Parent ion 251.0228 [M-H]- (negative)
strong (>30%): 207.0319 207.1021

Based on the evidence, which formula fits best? C11H9ClN2O3. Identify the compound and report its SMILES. O=C(O)C1=NN(c2ccc(Cl)cc2)C(=O)CC1. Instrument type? Orbitrap ID-X. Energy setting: NCE 20%.
